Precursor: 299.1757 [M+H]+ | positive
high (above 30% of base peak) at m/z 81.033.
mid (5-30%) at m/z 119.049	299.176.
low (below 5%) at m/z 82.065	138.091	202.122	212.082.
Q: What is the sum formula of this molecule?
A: C18H22N2O2
Q: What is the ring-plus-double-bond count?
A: 9
Q: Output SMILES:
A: Cc1ccc(C(=O)N2CCC(NCc3ccco3)CC2)cc1
Q: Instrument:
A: Orbitrap ID-X
Q: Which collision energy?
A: NCE 20
